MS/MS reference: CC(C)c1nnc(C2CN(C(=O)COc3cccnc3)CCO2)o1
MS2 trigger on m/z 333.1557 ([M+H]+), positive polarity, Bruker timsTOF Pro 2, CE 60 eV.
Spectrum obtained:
- Intense: 98.060
- Moderate: 78.034 139.087 84.044 86.060 96.044 108.044 70.029
- Faint: 85.052 80.050 136.039 69.045
